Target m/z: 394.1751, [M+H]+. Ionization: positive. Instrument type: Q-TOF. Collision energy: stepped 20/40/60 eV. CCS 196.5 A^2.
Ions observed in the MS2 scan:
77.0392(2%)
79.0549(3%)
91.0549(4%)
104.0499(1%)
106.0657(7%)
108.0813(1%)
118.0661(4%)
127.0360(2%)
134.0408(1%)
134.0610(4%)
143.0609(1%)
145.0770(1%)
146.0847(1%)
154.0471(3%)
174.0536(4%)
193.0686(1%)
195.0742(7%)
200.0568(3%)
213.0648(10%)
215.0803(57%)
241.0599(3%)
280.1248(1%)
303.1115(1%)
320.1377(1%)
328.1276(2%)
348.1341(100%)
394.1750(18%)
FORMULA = C20H22F3N3O2
GROUPS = amide; benzene ring; pyrimidine; trifluoromethyl
SMILES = CCOCc1cccc(NC(=O)C2CCc3nc(C)nc(C(F)(F)F)c3C2)c1
NAME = N-[3-(ethoxymethyl)phenyl]-2-methyl-4-(trifluoromethyl)-5,6,7,8-tetrahydroquinazoline-6-carboxamide
